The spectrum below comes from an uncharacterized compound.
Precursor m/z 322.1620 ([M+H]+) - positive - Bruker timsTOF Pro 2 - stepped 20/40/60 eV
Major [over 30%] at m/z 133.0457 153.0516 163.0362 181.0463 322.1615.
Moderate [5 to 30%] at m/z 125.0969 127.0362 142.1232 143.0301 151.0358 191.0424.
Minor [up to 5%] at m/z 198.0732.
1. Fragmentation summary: 181.0463 C10H7F2O+, 163.0362 C10H5F2+, 153.0516 C9H7F2+
2. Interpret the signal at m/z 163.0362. C10H5F2+
3. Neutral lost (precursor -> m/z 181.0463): C8H15NO
4. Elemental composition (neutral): C18H21F2NO2
5. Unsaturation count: 8
6. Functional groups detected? amide; benzene ring; aryl fluoride
7. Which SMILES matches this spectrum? CC1(C)C(NC(=O)C2CC2c2ccc(F)cc2F)C2CCOC21
